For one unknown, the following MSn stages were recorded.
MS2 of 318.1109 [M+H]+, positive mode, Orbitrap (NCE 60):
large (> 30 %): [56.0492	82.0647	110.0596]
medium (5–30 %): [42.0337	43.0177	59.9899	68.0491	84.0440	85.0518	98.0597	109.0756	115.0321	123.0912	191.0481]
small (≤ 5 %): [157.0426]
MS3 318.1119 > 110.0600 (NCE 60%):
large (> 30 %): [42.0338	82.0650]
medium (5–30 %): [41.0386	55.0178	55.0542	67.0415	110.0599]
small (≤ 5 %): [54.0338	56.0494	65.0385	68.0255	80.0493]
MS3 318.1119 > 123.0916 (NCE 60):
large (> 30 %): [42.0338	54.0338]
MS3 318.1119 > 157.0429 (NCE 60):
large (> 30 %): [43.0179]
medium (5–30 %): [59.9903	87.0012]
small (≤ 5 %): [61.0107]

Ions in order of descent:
C12H20N3O5S+ -(C6H12N2O4S)-> C6H8NO+
C12H20N3O5S+ -(C6H11NO4)-> C6H9N2OS+
{"formula": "C12H19N3O5S", "smiles": "CCn1cc(S(=O)(=O)N2CCOC(CC(=O)O)C2)nc1C"}
